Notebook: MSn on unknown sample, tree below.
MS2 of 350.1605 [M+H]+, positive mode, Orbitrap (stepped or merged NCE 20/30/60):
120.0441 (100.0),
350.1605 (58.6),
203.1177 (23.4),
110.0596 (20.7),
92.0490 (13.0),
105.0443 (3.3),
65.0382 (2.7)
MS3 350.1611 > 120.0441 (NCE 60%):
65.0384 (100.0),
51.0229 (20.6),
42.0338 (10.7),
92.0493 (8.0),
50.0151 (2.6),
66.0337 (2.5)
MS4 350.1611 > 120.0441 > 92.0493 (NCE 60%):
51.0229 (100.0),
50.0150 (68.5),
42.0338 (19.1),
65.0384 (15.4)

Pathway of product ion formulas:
C19H20N5O2+ -(C12H14N4O)-> C7H6NO+ -(CO)-> C6H6N+
Formula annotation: C19H19N5O2
Which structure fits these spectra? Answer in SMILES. Cc1ccc(C(=O)N2CCCCC2c2nc(-c3cccnc3)no2)cn1
